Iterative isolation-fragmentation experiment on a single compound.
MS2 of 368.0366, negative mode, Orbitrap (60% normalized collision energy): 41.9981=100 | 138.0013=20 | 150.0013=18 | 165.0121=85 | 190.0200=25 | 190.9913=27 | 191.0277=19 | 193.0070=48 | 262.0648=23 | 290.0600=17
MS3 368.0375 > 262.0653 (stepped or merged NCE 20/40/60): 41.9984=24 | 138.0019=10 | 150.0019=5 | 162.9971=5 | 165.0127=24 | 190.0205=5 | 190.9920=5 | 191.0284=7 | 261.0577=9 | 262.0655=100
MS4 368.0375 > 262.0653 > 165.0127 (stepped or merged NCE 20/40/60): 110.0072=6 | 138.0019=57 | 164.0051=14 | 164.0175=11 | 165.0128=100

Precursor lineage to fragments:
C14H14N3O5S2- -(C2H2O3S)-> C12H12N3O2S- -(C5H7NO)-> C7H5N2OS-
Ion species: [M-H]-
Formula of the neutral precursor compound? C14H15N3O5S2
Inferred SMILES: CS(=O)(=O)N1CCCC1C(=O)Nc1nc2cc3c(cc2s1)OCO3
